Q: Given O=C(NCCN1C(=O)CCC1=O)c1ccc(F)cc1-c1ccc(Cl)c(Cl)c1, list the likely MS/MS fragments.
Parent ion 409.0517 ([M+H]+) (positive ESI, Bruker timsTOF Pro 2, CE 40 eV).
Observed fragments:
203.0063 2
204.0137 8
231.0018 7
232.0089 25
266.9776 100
